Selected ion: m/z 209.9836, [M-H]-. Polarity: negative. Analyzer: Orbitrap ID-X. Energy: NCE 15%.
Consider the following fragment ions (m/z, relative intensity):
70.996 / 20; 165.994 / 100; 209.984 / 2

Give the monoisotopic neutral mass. 210.9915. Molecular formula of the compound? C6H4F3NO2S. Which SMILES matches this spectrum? Cc1nc(C(F)(F)F)sc1C(=O)O.
